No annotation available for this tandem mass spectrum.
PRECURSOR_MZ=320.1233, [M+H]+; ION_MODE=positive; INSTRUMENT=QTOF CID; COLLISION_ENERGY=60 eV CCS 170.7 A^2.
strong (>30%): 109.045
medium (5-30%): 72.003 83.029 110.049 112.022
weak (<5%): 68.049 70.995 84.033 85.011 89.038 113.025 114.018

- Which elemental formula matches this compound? C16H18FN3OS
- Report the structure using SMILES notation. Cc1csc(CNC(=O)N(Cc2ccccc2F)C2CC2)n1
